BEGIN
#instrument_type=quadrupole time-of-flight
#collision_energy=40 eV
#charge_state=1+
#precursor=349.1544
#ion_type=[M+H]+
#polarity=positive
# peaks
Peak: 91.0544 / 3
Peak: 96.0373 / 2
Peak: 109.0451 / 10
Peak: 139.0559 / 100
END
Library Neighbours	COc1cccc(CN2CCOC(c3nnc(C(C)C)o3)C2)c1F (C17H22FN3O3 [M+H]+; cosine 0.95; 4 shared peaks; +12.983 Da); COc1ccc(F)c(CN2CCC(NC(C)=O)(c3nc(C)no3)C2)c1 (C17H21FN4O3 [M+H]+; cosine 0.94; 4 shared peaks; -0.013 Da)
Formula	C16H20F4N2O2
Fragments	139.0559 C8H8FO+, 109.0451 C7H6F+
Smiles	c1ccc(OC)c(F)c1CN1CC(NC(C)=O)CCC1C(F)(F)F
Name	N-{1-[(2-fluoro-3-methoxyphenyl)methyl]-6-(trifluoromethyl)piperidin-3-yl}acetamide
